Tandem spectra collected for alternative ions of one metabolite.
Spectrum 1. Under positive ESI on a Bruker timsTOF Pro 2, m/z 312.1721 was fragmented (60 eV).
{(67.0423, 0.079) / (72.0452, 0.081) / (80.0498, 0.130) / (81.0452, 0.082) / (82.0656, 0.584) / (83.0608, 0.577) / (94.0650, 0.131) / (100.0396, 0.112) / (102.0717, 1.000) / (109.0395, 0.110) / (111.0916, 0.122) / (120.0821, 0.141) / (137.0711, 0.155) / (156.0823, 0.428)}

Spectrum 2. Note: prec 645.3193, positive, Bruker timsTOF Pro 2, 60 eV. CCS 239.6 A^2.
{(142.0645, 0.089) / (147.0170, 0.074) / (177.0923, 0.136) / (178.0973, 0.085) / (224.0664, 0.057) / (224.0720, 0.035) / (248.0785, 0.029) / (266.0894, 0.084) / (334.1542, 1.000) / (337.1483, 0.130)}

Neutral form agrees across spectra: 311.1648 from 312.1721 as [M+H]+, 311.1650 from 645.3193 as [2M+Na]+.
Q: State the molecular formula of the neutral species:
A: C15H22FN3O3
Q: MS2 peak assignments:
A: from the [2M+Na]+ precursor, 334.1542 C15H22FN3NaO3+, 178.0973 C9H12N3O+, 147.0170 C5H4N2NaO2+
Q: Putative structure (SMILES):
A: C(Cc1nc(C2CCCC2)no1)C(=O)N1CC(F)CC1CO
Q: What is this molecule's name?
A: 3-(3-cyclopentyl-1,2,4-oxadiazol-5-yl)-1-[(2S,4S)-4-fluoro-2-(hydroxymethyl)pyrrolidin-1-yl]propan-1-one
